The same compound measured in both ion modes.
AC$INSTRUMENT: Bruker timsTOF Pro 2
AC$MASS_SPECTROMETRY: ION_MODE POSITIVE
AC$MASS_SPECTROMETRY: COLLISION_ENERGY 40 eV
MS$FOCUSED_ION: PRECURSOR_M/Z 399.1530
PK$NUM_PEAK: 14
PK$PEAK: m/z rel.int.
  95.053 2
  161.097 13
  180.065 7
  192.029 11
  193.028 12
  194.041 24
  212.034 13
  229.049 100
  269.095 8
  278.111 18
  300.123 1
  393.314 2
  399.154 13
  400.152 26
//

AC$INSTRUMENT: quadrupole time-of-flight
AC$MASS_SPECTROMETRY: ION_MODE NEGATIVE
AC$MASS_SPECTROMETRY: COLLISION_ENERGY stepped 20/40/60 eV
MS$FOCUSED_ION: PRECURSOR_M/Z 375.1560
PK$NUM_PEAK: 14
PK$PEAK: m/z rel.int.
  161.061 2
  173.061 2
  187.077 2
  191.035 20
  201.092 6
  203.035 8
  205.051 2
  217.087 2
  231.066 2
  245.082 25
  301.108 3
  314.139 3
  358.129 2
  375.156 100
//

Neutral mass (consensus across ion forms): 376.1638 from 399.1530 as [M+Na]+, 376.1633 from 375.1560 as [M-H]-
1. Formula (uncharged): C19H24N2O6
2. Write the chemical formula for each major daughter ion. from the [M-H]- precursor, 314.139 C18H20NO4-, 245.082 C14H13O4-, 201.092 C13H13O2-, 191.035 C10H7O4-
3. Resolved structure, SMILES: COc1c(C)c2c(c(O)c1CC=C(C)CCC(=O)NCC(N)=O)C(=O)OC2
4. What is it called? N-(carbamoylmethyl)-6-(4-hydroxy-6-methoxy-7-methyl-3-oxo-1,3-dihydro-2-benzofuran-5-yl)-4-methylhex-4-enamide
